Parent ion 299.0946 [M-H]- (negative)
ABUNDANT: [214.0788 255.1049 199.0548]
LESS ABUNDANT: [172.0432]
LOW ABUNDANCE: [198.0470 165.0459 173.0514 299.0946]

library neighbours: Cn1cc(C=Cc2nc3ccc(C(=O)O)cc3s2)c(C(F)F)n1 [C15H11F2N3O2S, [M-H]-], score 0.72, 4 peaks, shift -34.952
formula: C15H13FN4O2
fragments: 255.1049 C14H12FN4-
smiles: Cc1nn(C)cc1-c1nn(-c2ccc(F)cc2)cc1C(=O)O
instrument: Bruker timsTOF Pro 2
collision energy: stepped 20/40/60 eV
ccs: 191.9
